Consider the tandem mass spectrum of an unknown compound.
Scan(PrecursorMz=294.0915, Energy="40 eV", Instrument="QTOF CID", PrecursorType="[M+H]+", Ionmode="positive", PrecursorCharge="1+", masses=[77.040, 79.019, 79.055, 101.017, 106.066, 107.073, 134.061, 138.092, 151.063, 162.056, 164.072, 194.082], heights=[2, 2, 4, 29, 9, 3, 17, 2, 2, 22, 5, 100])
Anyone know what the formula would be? C13H15N3O3S. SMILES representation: CCc1[nH]c(C(=O)Nc2nccs2)c(C)c1C(=O)OC. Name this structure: methyl 2-ethyl-4-methyl-5-[(1,3-thiazol-2-yl)carbamoyl]-1H-pyrrole-3-carboxylate.
